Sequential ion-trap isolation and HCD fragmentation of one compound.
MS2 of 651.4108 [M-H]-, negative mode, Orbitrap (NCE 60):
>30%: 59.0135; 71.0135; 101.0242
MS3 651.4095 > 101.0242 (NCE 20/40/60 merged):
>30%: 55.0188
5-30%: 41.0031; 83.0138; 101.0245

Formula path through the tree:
C36H59O10- -(C32H54O7)-> C4H5O3-
Chemical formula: C36H60O10. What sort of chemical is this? Lipids and lipid-like molecules > Prenol lipids > Terpene glycosides. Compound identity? Fumihopaside A. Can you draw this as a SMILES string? OC(C)(C(=O)O)C1CCC2(C)C1CCC1(C)C2CCC2C3(C)CCC(O)C(C)(COC4OC(CO)C(O)C(O)C4O)C3CCC21C. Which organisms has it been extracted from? Aspergillus fumigatus.
